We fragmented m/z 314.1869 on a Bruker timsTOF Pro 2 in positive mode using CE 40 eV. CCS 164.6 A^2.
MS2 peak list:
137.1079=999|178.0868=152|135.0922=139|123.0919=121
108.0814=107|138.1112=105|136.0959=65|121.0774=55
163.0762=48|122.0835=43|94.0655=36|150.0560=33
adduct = [M+H]+
fragments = 178.0868 C10H12NO2+; 137.1079 C8H13N2+; 135.0922 C8H11N2+; 123.0919 C7H11N2+; 108.0814 C7H10N+
formula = C18H23N3O2
smiles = CN(C)c1ccc(CNCc2cccc3c2OCCCO3)cn1
